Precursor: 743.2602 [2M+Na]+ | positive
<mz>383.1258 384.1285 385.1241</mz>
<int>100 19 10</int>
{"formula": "C18H21ClN4O2", "instrument": "Bruker timsTOF Pro 2", "collision_energy": "60 eV", "ccs": "265.1"}
